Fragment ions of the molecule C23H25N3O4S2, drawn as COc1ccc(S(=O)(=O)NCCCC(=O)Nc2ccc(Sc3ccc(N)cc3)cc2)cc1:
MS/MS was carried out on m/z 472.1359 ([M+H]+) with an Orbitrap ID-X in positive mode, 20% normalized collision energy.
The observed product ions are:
Ion m/z | I(rel)
---: | ---:
285.106 | 12
284.122 | 2
256.064 | 76
217.080 | 59
216.072 | 5
171.011 | 100
124.022 | 14
